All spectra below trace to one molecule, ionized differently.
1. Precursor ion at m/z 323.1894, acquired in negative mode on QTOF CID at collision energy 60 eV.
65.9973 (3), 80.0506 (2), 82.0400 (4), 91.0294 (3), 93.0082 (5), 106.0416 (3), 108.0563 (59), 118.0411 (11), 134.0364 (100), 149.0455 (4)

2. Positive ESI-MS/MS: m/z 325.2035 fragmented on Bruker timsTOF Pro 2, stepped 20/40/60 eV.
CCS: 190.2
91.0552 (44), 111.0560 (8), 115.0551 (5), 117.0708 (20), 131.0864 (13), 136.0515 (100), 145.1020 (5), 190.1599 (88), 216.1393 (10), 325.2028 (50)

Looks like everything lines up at 324.1967 from 323.1894 as [M-H]-, 324.1962 from 325.2035 as [M+H]+ neutral.
1. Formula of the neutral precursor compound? C19H24N4O
2. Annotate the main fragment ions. from the [M+H]+ precursor, 190.1599 C13H20N+; 136.0515 C6H6N3O+; 131.0864 C10H11+; 117.0708 C9H9+; 91.0552 C7H7+
3. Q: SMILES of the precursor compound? Cc1nnccc1NC(=O)N1CCC(CCc2ccccc2)CC1
